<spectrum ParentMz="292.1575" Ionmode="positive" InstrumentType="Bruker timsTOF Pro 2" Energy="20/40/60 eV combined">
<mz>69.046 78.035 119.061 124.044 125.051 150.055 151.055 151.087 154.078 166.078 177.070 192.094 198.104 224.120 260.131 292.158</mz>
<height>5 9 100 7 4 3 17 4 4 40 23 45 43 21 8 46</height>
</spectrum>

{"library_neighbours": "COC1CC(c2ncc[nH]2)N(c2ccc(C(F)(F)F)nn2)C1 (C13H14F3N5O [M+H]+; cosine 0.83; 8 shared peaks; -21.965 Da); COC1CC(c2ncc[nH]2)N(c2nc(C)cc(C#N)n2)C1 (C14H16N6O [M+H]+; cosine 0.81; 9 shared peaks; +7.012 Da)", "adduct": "[M+H]+", "neutral_mass": "291.1495", "formula": "C14H18FN5O", "precursor_ion": "C14H19FN5O+", "smiles": "CCc1ncnc(N2CC(OC)CC2c2ncc[nH]2)c1F", "name": "4-ethyl-5-fluoro-6-[(4R)-2-(1H-imidazol-2-yl)-4-methoxypyrrolidin-1-yl]pyrimidine"}
